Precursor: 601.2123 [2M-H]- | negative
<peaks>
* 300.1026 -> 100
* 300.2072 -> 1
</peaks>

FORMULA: C12H19N3O4S
PRECURSOR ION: C24H37N6O8S2-
INSTRUMENT: Bruker timsTOF Pro 2
COLLISION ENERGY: 20 eV
CCS: 237.8
